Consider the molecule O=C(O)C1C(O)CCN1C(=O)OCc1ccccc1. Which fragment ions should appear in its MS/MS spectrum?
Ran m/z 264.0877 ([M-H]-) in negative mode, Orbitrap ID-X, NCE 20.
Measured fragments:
DOMINANT (> 30 %):
100.003 [C3H2NO3-]
INTERMEDIATE (5–30 %):
107.050 [C7H7O-]	156.029 [C6H6NO4-]	264.087 [C13H14NO5-]
MINOR (≤ 5 %):
202.087 [C12H12NO2-]
